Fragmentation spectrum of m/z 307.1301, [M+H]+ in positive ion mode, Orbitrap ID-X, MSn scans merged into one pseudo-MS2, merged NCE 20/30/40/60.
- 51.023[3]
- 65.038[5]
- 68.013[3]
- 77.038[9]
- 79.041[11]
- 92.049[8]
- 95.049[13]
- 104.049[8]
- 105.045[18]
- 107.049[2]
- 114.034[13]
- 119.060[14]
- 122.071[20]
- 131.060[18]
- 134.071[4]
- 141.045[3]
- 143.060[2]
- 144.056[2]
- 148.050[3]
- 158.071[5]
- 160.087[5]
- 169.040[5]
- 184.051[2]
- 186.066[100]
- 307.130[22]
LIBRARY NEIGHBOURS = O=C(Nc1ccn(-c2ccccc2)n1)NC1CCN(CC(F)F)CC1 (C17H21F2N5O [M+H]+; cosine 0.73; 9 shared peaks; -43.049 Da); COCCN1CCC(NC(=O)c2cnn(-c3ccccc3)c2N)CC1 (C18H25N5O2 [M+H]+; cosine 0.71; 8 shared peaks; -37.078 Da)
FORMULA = C16H14N6O
FRAGMENTS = 186.066 C10H8N3O+; 169.040 C10H5N2O+; 160.087 C9H10N3+; 158.071 C9H8N3+; 122.071 C6H8N3+; 105.045 C6H5N2+; 79.041 C5H5N+; 77.038 C6H5+
SMILES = Nc1c(C(=O)NN=Cc2cccnc2)cnn1-c1ccccc1
